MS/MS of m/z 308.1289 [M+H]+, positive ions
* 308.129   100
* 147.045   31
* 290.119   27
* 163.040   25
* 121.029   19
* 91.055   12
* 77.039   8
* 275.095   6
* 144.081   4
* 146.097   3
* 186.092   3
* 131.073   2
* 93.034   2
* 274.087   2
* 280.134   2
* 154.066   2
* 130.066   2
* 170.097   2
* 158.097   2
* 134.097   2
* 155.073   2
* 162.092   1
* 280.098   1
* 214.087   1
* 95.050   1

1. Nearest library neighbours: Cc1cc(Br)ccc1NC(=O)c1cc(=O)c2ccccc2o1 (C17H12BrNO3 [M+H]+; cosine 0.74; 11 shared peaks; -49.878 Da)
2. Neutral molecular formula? C19H17NO3
3. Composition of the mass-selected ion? C19H18NO3+
4. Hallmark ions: 91.055 = benzyl/tropylium, 77.039 = phenyl
5. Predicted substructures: amide; benzene ring
6. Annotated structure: c1ccc2oc(C(=O)Nc3c(C)cccc3CC)cc(=O)c2c1
7. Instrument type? Bruker timsTOF Pro 2
8. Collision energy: 20/40/60 eV combined
9. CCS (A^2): 176.8
